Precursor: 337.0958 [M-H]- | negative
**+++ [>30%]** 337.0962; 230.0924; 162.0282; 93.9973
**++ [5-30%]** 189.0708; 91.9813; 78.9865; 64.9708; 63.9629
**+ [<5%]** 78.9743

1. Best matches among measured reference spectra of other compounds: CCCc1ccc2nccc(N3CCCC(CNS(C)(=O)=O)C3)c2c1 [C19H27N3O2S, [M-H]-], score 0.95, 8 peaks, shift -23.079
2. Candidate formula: C12H17F3N4O2S
3. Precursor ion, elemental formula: C12H16F3N4O2S-
4. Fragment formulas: 189.0708 C7H13N2O2S-; 162.0282 C5H3F3N3-; 93.9973 CH4NO2S-; 91.9813 CH2NO2S-; 78.9865 CH3O2S-; 78.9743 HNO2S-; 64.9708 HO2S-; 63.9629 O2S-
5. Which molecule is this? N-({1-[4-(trifluoromethyl)pyrimidin-2-yl]piperidin-3-yl}methyl)methanesulfonamide
6. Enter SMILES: N1(c2nccc(C(F)(F)F)n2)CCCC(CNS(C)(=O)=O)C1
7. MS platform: Bruker timsTOF Pro 2
8. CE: 40 eV
9. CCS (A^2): 180.3
